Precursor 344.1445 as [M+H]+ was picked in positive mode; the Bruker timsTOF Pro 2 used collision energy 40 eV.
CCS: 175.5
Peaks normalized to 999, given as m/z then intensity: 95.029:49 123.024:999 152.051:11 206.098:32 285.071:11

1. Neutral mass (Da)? 343.1366
2. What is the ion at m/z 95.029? C6H4F+
3. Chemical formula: C15H22FN3O3S
4. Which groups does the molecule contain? amide, sulfonamide, benzene ring, piperidine, aryl fluoride
5. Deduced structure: CCN(C)S(=O)(=O)NC1CCN(C(=O)c2ccccc2F)CC1
6. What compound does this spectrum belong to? ethyl({[1-(2-fluorobenzoyl)piperidin-4-yl]sulfamoyl})methylamine
